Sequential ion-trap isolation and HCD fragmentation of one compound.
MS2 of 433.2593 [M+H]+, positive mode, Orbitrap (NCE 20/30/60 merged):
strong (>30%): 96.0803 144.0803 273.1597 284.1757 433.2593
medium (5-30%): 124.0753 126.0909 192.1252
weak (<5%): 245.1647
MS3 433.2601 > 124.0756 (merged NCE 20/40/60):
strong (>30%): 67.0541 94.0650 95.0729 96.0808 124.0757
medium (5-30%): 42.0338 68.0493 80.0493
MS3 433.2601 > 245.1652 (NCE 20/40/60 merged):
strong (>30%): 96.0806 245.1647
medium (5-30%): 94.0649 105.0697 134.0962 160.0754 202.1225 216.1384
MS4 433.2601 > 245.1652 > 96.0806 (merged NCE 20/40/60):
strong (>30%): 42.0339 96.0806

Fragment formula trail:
C26H33N4O2+ -(C19H23N3O)-> C7H10NO+
C26H33N4O2+ -(C11H12N2O)-> C15H21N2O+ -(C9H11NO)-> C6H10N+
Elemental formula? C26H32N4O2. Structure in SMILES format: Cc1cc(C)cc(NC(=O)CN2CCC(C(=O)NCCc3c[nH]c4ccccc34)CC2)c1.
